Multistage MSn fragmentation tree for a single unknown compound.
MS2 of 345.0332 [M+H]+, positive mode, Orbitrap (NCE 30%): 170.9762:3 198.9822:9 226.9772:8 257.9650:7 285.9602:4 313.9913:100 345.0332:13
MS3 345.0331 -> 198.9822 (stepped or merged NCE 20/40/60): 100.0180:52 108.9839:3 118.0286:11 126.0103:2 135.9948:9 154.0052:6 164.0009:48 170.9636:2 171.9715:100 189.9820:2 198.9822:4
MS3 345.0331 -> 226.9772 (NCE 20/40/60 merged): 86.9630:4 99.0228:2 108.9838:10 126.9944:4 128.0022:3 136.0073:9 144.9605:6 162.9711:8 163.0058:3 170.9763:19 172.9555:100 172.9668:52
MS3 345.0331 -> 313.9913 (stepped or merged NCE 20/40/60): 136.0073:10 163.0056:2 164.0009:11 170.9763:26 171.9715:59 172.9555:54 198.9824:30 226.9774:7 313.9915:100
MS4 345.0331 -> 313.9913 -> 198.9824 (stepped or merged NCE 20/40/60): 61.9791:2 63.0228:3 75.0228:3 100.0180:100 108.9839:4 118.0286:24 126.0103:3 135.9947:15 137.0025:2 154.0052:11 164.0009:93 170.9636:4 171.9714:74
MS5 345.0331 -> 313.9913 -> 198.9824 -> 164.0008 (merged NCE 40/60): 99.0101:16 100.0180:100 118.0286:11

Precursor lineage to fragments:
C13H15Cl2N4OS+ -(CH5N)-> C12H10Cl2N3OS+
{"formula": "C13H14Cl2N4OS", "smiles": "CCn1c(SCC(=O)NC)nnc1-c1ccc(Cl)cc1Cl"}
